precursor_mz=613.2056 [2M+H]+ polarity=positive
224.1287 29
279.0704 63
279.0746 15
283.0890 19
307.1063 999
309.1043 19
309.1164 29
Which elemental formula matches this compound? C16H13F3N2O
Elemental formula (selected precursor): C32H27F6N4O2+
Which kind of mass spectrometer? Bruker timsTOF Pro 2
Collision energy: 40 eV
Collision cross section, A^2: 247.7
